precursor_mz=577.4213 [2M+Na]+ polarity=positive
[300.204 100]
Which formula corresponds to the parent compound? C16H27N3O
Assign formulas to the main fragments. 300.204 C16H27N3NaO+
Instrument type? Bruker timsTOF Pro 2
Energy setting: 60 eV
CCS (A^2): 242.6
